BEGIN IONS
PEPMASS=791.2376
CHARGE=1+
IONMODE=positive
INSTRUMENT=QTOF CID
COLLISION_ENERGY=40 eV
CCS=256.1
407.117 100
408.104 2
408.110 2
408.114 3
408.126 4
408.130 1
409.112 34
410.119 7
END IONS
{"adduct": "[2M+Na]+", "formula": "C18H22ClFN2O4"}
